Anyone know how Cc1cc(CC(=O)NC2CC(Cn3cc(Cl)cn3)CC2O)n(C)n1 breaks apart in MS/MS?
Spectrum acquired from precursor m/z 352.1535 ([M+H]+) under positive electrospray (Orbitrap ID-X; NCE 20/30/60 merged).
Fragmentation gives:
(79.0539 1.000)
(95.0488 0.211)
(96.0804 0.491)
(103.0054 0.246)
(109.0757 0.877)
(137.0707 0.576)
(154.0972 0.194)
(181.0526 0.276)
(334.1431 0.335)
(352.1531 0.598)
